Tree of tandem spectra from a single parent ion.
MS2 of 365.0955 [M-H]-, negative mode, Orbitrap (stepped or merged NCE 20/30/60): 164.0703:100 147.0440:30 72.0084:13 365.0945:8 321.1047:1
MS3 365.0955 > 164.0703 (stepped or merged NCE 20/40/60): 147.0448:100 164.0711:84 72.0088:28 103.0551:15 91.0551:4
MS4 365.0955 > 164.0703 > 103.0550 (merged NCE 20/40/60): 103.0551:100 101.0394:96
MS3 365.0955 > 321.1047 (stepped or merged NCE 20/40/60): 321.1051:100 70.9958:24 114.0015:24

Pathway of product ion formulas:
C20H17N2O3S- -(CO2)-> C19H17N2OS-
- Assigned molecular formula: C20H18N2O3S
- Proposed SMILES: c1cccc(-c2nc(CC(=O)NC(Cc3ccccc3)C(=O)O)cs2)c1
